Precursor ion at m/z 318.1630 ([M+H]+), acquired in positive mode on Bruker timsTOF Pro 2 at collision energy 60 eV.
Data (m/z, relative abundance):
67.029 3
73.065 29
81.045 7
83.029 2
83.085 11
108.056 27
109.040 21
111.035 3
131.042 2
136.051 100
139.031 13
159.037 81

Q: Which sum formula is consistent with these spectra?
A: C14H21F2N3O3
Q: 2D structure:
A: COC(=O)C(C)(C)C(C)(C)NC(=O)c1cnn(C)c1C(F)F
